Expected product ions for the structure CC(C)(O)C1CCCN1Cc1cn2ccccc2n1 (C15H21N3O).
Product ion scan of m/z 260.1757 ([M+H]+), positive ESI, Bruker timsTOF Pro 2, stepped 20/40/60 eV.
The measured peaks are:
**> 30 %** 105.045 131.061 [C8H7N2+] 242.166 [C15H20N3+]
**5–30 %** 78.035 260.176 [C15H22N3O+]
**≤ 5 %** 133.076 [C8H9N2+]
